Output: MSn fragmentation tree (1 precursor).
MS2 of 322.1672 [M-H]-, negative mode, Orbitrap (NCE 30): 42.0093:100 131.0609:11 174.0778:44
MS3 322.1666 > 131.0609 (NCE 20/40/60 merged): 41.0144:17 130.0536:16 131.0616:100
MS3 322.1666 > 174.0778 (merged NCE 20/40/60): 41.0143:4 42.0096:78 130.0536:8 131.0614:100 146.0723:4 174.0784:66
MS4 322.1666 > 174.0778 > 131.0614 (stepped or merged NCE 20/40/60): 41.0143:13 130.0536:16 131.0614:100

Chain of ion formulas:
C18H20N5O- -(C10H12O)-> C8H8N5- -(HN3)-> C8H7N2-
Formula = C18H21N5O
Smiles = Cc1ccc(-n2nnnc2NCC(O)c2cc(C)cc(C)c2)cc1
